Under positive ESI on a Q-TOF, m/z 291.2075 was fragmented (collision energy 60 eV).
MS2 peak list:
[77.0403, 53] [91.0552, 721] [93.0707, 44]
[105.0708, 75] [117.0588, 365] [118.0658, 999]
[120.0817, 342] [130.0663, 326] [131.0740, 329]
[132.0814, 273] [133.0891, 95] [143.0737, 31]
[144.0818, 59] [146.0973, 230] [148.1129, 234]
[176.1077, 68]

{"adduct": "[M+H]+", "formula": "C17H26N2O2", "smiles": "OC1CCC(NCc2ccccc2N2CCOCC2)CC1"}
